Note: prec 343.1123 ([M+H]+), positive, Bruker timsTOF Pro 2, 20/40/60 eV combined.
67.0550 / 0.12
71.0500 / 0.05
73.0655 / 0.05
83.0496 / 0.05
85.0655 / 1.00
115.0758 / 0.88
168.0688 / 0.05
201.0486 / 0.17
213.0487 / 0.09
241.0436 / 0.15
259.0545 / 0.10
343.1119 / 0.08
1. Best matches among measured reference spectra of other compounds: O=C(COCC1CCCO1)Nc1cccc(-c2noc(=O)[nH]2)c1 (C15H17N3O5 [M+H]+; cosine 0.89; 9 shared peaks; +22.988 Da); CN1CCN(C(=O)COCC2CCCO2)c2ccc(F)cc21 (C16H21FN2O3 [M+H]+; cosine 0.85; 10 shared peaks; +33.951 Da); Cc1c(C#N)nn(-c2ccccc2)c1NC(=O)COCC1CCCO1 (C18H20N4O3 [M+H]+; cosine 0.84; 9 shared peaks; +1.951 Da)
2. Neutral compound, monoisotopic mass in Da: 342.1038
3. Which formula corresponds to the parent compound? C18H18N2O3S
4. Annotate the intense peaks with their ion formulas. 259.0545 C13H11N2O2S+; 241.0436 C13H9N2OS+; 213.0487 C12H9N2S+; 201.0486 C11H9N2S+; 115.0758 C6H11O2+; 85.0655 C5H9O+; 71.0500 C4H7O+; 67.0550 C5H7+
5. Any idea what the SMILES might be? N#Cc1cc(-c2ccccc2)sc1NC(=O)COCC1CCCO1
